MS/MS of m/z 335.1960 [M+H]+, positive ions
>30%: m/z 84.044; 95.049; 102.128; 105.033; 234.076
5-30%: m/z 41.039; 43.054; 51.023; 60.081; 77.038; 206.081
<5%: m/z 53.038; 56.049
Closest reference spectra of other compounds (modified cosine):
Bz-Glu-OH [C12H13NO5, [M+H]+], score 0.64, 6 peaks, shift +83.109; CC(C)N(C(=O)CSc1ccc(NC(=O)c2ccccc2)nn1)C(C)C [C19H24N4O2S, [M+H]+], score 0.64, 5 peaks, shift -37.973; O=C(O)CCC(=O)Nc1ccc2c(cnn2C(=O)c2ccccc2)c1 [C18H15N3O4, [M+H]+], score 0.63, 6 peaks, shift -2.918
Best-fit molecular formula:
C18H26N2O4
Can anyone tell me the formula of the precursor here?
C18H27N2O4+
Product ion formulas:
234.076 C12H12NO4+, 105.033 C7H5O+, 102.128 C6H16N+, 95.049 C6H7O+, 84.044 C4H6NO+
What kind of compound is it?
Carboxylic acids and derivatives / Amino acids, peptides, and analogues
Candidate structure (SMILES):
CCCN(CCC)C(=O)C(CCC(=O)O)NC(=O)c1ccccc1
Best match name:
proglumide
Instrument:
Orbitrap ID-X, MSn scans merged into one pseudo-MS2
Energy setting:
merged NCE 15/20/40/60
